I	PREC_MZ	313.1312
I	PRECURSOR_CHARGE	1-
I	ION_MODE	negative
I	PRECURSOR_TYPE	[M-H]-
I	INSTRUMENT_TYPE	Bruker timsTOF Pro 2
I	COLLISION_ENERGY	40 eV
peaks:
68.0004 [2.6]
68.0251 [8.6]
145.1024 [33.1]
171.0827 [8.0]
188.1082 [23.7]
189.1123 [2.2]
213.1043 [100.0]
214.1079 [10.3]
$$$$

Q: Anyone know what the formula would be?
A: C16H18N4O3
Q: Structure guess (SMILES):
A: Cc1ccc(C2CC2C(=O)Nc2ncn(CC(=O)O)n2)cc1C
